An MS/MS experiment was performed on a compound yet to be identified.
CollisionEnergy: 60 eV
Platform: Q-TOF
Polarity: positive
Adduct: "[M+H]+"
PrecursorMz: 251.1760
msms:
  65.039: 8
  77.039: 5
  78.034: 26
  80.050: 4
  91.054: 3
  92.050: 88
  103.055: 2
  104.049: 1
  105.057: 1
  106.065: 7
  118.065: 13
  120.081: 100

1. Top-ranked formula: C14H22N2O2
2. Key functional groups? amide; alcohol; pyridine
3. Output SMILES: OC(CNC(=O)CCCc1ccccn1)C(C)C
4. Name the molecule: N-(2-hydroxy-3-methylbutyl)-4-(pyridin-2-yl)butanamide
